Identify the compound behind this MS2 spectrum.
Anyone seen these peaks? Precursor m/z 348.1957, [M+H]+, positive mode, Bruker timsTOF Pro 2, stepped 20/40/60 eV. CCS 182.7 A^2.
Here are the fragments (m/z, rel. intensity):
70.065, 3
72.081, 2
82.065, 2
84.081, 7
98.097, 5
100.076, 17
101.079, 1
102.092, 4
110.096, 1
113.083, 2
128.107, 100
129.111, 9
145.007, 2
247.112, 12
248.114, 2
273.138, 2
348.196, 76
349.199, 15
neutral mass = 347.1879
precursor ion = C15H30N3O4S+
fragments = 247.112 C10H19N2O3S+; 128.107 C7H14NO+; 100.076 C5H10NO+; 98.097 C6H12N+; 84.081 C5H10N+
diagnostic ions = 100.076 = methylene-morpholinium
formula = C15H29N3O4S
rdbe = 3
groups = amide, tertiary amine, morpholine
smiles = CCN(CCN1CCOC(C)C1)CC(=O)NC1CCS(=O)(=O)C1
